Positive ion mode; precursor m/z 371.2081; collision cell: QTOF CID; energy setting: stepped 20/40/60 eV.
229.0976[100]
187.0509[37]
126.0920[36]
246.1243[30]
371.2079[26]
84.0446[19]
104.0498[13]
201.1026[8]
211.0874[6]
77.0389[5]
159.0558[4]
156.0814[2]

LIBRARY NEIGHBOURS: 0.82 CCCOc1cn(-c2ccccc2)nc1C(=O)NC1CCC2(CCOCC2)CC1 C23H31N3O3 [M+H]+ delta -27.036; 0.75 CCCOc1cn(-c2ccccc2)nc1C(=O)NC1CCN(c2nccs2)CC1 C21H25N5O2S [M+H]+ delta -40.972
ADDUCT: [M+H]+
FORMULA: C20H26N4O3
FRAGMENTS: 229.0976 C13H13N2O2+, 187.0509 C10H7N2O2+, 126.0920 C7H12NO+
DIAGNOSTIC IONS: 77.0389 = phenyl
NAME: N-[5-oxo-1-(propan-2-yl)pyrrolidin-3-yl]-1-phenyl-4-propoxy-1H-pyrazole-3-carboxamide
SMILES: CCCOc1cn(-c2ccccc2)nc1C(=O)NC1CC(=O)N(C(C)C)C1
